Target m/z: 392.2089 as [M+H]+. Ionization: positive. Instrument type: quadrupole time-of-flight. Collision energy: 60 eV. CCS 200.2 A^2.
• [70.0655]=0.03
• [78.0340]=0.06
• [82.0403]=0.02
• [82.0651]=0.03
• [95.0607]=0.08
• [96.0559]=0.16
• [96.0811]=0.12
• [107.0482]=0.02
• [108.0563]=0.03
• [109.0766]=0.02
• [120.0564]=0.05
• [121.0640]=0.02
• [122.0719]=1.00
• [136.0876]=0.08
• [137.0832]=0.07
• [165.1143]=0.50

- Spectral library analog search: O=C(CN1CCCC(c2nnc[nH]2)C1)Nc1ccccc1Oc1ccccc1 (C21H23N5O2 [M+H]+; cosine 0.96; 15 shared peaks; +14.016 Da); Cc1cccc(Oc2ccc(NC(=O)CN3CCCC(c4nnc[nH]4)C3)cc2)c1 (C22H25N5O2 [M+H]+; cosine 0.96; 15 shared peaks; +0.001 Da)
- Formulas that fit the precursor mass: C14H27ClFN9O (+1.3 ppm), C22H25N5O2 (+2.0 ppm), C17H23F2N9 (-7.2 ppm), C13H32F2N5O2PS (+8.7 ppm); 64 CHNOPSFCl formulas within 10 ppm
- Formula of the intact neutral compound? C22H25N5O2
- Main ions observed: 165.1143 C8H13N4+; 137.0832 C6H9N4+; 136.0876 C7H10N3+; 122.0719 C6H8N3+; 96.0811 C6H10N+; 96.0559 C4H6N3+; 95.0607 C5H7N2+; 78.0340 C5H4N+
- Which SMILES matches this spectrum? Cc1ccc(Oc2ccccc2NC(=O)CN2CCCC(c3nnc[nH]3)C2)cc1
